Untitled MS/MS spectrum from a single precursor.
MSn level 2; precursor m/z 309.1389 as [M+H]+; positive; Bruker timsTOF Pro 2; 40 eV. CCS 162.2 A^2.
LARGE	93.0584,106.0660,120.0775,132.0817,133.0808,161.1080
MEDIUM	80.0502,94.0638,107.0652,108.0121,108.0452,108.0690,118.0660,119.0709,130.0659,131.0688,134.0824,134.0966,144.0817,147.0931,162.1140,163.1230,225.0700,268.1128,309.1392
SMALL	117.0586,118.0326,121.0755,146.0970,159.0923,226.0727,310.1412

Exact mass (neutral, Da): 308.1307. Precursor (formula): C14H21N4O2S+. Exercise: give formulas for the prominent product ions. 268.1128 C12H18N3O2S+, 225.0700 C10H13N2O2S+, 161.1080 C10H13N2+, 133.0808 C5H13N2S+, 132.0817 C9H10N+, 108.0121 C2H6NO2S+, 106.0660 C7H8N+, 93.0584 C6H7N+. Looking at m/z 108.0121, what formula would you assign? C2H6NO2S+. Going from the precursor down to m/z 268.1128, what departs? C2H3N. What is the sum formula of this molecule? C14H20N4O2S. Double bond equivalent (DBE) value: 7. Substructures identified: nitrile, sulfonamide, pyridine, pyrrolidine. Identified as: 3-[methyl({3-[(pyridin-4-yl)methyl]pyrrolidin-1-yl}sulfonyl)amino]propanenitrile. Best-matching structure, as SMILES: n1ccc(CC2CCN(S(=O)(=O)N(C)CCC#N)C2)cc1.
